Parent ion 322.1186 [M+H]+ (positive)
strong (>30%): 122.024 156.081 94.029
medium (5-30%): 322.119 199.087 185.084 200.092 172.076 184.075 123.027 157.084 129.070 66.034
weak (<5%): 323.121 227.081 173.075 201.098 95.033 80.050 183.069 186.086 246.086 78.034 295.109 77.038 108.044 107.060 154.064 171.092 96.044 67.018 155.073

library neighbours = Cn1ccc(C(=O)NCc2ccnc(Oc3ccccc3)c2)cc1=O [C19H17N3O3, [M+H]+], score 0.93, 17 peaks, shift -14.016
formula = C18H15N3O3
rdbe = 13
smiles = O=C(NCc1ccnc(Oc2ccccc2)c1)c1cc[nH]c(=O)c1
name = 2-oxo-N-[(2-phenoxypyridin-4-yl)methyl]-1,2-dihydropyridine-4-carboxamide
instrument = Bruker timsTOF Pro 2
collision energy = 40 eV
ccs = 177.6
